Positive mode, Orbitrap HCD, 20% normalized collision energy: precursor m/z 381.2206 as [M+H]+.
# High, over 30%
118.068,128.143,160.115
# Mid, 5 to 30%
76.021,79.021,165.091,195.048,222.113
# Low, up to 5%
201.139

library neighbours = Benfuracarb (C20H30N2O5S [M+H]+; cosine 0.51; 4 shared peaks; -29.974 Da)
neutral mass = 380.2134
formula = C20H32N2O3S
smiles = CCCCN(CCCC)SN(C)C(=O)Oc1cccc2c1OC(C)(C)C2
name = Carbosulfan
